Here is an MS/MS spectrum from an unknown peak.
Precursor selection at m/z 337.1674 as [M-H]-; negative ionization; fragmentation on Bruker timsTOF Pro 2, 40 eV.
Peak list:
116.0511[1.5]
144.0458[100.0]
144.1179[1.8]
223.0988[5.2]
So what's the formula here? C19H22N4O2
Q: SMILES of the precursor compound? Cc1cc(NC(=O)COc2ccc3ncccc3c2)n(C(C)(C)C)n1
